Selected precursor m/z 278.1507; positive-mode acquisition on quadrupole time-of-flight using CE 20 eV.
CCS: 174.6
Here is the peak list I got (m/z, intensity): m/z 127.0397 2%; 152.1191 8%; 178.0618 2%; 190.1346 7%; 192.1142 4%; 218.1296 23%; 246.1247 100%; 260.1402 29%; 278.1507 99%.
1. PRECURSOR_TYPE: [M+H]+
2. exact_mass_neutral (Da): 277.1426
3. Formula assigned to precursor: C14H20N3O3+
4. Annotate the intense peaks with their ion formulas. 260.1402 C14H18N3O2+; 246.1247 C13H16N3O2+; 218.1296 C12H16N3O+
5. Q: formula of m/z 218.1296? C12H16N3O+
6. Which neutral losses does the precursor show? H2O (water) to 260.1402; CH4O (methanol) to 246.1247
7. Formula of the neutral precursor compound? C14H19N3O3
8. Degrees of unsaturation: 7
9. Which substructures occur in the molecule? ester; amide; methoxy; pyrazole
10. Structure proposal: COC(=O)C1CC1C(=O)Nc1cc(C2CCCC2)[nH]n1
